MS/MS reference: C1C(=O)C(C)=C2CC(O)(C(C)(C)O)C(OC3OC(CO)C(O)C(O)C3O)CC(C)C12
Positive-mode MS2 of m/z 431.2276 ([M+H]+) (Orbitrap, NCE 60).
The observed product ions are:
high [above 30% of base peak]: 69.0333 81.0697 85.0282 107.0854 109.0647 109.1011 119.0856 121.1011 123.0804 137.0962 145.1013 149.0963 163.1120 191.1436 | mid [5-30%]: 83.0489 95.0854 105.0698 133.1013 135.0805 173.1330
